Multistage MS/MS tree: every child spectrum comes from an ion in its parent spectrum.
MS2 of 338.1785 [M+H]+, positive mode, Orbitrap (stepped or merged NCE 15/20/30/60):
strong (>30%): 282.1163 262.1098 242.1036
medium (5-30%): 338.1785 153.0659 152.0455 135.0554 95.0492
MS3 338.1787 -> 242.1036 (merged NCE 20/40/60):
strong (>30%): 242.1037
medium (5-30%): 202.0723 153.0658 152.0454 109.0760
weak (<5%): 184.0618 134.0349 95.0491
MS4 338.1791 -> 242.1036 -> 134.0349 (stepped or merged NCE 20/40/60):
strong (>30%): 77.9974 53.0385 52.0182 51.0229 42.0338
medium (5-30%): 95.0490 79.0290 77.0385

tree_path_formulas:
C16H22F2N5O+ -(C4H10F2)-> C12H12N5O+ -(C6H8N2)-> C6H4N3O+
Assigned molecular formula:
C16H21F2N5O
Inferred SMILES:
Cc1[nH]nc(C(F)F)c1NC(=O)c1cc(C2CC2)n(C(C)(C)C)n1
